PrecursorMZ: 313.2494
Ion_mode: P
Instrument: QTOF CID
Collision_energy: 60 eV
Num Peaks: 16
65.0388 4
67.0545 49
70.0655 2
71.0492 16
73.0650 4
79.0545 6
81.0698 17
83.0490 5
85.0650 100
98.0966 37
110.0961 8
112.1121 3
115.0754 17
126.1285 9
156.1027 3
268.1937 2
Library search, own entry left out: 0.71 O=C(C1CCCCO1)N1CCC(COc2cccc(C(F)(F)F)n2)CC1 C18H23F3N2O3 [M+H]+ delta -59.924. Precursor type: [M+H]+. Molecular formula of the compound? C17H32N2O3. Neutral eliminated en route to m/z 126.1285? C9H17NO3. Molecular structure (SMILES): CC1CCCC(CCN(C)C)N1C(=O)COCC1CCCO1. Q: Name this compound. 1-{2-[2-(dimethylamino)ethyl]-6-methylpiperidin-1-yl}-2-[(oxolan-2-yl)methoxy]ethan-1-one.
